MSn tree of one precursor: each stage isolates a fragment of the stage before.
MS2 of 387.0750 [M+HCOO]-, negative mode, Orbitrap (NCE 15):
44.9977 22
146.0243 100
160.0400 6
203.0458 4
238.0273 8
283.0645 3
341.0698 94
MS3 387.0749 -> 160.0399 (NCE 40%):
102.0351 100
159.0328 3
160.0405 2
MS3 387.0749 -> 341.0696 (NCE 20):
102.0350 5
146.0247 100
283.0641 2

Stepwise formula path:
C19H16ClN2O5- -(C10H10ClNO3)-> C9H6NO2-
C19H16ClN2O5- -(CH2O2)-> C18H14ClN2O3-
FORMULA	C18H15ClN2O3
SMILES	C(=O)(OCC(=O)NCCc1ccc(Cl)cc1)c1ccc(C#N)cc1
